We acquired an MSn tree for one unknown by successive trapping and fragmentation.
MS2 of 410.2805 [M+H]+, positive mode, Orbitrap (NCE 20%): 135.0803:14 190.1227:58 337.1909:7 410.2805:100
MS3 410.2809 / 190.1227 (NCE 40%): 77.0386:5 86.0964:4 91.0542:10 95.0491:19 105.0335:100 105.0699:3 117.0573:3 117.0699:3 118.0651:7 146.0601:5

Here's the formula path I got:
C25H36N3O2+, minus C13H20N2O gives C12H16NO+
FORMULA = C25H35N3O2
SMILES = CCN(CC)Cc1ccc(C(=O)N(CCc2ccccc2OC)C2CCNC2)cc1
